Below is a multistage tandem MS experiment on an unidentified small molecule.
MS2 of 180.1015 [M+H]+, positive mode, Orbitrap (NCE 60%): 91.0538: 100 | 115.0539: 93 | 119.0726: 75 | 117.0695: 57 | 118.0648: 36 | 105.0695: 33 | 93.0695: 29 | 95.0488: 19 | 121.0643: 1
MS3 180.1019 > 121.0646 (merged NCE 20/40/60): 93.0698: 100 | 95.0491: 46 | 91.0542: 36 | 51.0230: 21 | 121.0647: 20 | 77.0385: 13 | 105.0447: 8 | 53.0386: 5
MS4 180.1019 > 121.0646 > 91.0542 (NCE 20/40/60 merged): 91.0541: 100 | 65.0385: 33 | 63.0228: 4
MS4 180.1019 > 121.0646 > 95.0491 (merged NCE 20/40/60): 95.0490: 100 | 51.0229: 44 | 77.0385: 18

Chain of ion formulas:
C10H14NO2+ -(C2H5NO)-> C8H9O+ -(CH2O)-> C7H7+
C10H14NO2+ -(C2H5NO)-> C8H9O+ -(C2H2)-> C6H7O+
Q: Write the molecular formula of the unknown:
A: C10H13NO2
Q: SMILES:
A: Cc1ccc(CC(N)C(=O)O)cc1
